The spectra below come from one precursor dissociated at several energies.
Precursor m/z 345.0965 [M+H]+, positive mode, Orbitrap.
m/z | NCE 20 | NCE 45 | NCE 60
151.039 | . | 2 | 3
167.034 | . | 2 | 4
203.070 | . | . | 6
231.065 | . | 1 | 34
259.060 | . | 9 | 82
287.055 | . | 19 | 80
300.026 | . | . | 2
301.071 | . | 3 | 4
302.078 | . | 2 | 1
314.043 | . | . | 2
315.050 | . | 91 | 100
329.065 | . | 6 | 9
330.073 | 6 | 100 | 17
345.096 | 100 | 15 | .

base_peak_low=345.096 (C18H17O7+); base_peak_high=315.050 (C16H11O7+)
1. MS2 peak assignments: 330.073 C17H14O7+; 315.050 C16H11O7+; 287.055 C15H11O6+
2. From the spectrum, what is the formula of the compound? C18H16O7
3. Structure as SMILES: O(C)c1ccc(-c2oc3cc(OC)cc(O)c3c(=O)c2OC)cc1O
4. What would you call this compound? Ayanin
5. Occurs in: Melicope semecarpifolia, Kaempferia parviflora and 5 more
